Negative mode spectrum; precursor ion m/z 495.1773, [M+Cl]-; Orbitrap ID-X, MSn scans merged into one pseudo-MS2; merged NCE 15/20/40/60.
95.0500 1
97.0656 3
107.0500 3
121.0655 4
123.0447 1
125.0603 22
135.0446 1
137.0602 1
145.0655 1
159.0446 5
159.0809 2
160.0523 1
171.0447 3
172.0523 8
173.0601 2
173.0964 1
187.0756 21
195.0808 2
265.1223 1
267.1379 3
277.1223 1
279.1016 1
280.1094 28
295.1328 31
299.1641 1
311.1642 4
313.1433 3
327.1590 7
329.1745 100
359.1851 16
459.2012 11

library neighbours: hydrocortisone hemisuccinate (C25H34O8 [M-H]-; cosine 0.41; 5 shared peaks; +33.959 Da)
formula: C25H32O8
fragments: 459.2012 C25H31O8-; 311.1642 C20H23O3-; 187.0756 C12H11O2-; 172.0523 C11H8O2-; 159.0446 C10H7O2-; 125.0603 C7H9O2-; 121.0655 C8H9O-; 107.0500 C7H7O-
class: Steroids and steroid derivatives / Pregnane steroids
groups: carboxylic acid, ester, ketone, alcohol, steroid-type tetracycle
smiles: CC12C=CC(=O)C=C1CCC1C2C(O)CC2(C)C1CCC2(O)C(=O)COC(=O)CCC(=O)O
name: Prednisolone hemisuccinate
